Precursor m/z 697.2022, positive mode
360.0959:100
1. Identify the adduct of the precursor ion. [2M+Na]+
2. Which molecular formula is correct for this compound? C18H15N3O4
3. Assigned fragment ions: 360.0959 C18H15N3NaO4+
4. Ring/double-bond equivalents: 13
5. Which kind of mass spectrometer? Bruker timsTOF Pro 2
6. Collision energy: 40 eV
7. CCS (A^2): 243.9
